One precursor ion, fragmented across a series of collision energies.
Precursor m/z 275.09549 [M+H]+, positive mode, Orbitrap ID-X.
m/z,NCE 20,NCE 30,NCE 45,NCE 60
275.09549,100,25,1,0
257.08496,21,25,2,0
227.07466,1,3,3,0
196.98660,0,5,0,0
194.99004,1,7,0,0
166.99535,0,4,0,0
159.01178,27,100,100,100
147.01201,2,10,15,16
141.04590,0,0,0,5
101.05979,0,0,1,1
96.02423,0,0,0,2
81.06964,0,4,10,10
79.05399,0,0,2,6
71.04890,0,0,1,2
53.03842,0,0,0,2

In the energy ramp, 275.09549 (C12H17ClFN2O2+) starts as the base peak and 159.01178 (C6H5ClFN2+) ends as it.
Which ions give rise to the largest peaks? 257.08496 C12H15ClFN2O+; 159.01178 C6H5ClFN2+; 147.01201 C5H5ClFN2+; 81.06964 C6H9+
Which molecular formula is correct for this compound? C12H16ClFN2O2
Report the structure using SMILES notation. OC1(CCNc2c(F)cncc2Cl)CCOCC1
